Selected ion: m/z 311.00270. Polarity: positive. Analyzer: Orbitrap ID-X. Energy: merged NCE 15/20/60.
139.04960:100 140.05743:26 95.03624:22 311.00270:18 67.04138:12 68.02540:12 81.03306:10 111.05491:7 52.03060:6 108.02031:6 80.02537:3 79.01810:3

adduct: [M+H]+
neutral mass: 309.9953
formula: C12H11BrN2O3
smiles: NNC(=O)c1ccc(COc2ccccc2Br)o1
